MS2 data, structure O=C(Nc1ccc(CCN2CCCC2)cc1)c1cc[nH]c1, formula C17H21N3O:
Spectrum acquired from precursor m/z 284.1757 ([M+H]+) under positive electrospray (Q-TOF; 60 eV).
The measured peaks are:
m=77.0388 h=216 C6H5+; m=91.0542 h=92 C7H7+; m=93.0575 h=170 C6H7N+; m=94.0289 h=521 C5H4NO+; m=103.0544 h=410 C8H7+; m=118.0652 h=115 C8H8N+; m=119.0725 h=121 C8H9N+; m=120.0809 h=999 C8H10N+
